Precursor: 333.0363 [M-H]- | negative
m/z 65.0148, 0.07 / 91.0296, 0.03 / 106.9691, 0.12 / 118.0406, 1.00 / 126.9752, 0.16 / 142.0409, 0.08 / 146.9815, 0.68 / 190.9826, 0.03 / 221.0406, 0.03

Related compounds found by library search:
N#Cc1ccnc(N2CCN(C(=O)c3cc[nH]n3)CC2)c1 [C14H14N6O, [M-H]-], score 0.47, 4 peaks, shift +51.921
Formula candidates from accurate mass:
C15H9ClF2N4O (+0.8 ppm), C16H15O4PS (+2.1 ppm), C15H6N6O4 (-4.4 ppm), C11H17ClF2O5S (-5.2 ppm), C10H16ClFO9 (-9.3 ppm); 114 CHNOPSFCl formulas within 10 ppm
State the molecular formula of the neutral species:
C15H9ClF2N4O
SMILES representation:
O=C(Nc1ccnn1-c1ccncc1)c1ccc(F)c(Cl)c1F
Which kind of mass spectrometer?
Bruker timsTOF Pro 2
Collision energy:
60 eV
CCS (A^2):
168.0
